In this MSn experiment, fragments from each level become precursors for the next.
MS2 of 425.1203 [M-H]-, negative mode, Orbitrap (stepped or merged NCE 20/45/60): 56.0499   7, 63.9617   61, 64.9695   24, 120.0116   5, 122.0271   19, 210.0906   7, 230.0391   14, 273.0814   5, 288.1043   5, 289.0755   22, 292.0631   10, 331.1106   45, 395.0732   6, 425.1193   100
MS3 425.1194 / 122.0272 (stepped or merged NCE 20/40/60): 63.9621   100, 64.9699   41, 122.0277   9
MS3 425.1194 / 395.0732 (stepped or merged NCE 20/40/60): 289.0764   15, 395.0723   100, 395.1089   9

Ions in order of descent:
C19H25N2O5S2-, minus C16H17NO3S gives C3H8NO2S-
C19H25N2O5S2-, minus C2H6 gives C17H19N2O5S2-
Question: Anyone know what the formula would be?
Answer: C19H26N2O5S2
Question: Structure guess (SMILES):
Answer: COc1ccc(-c2ccc(S(=O)(=O)NC(C)C)cc2)c(S(=O)(=O)NC(C)C)c1
